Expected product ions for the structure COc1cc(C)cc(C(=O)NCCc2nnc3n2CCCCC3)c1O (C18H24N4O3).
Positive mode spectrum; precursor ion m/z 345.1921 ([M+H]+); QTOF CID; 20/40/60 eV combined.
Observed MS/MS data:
mz <- c(345.193, 164.119, 181.145, 165.055, 152.119, 122.072, 109.064, 122.037, 108.056, 150.031, 107.050, 79.054)
RelativeIntensity <- c(100, 100, 83, 35, 27, 16, 9, 8, 6, 4, 4, 3)
ion <- c("C18H25N4O3+", "C9H14N3+", "C9H17N4+", "C9H9O3+", "C8H14N3+", "C6H8N3+", "C7H9O+", "C5H4N3O+", "C5H6N3+", NA, "C7H7O+", "C6H7+")
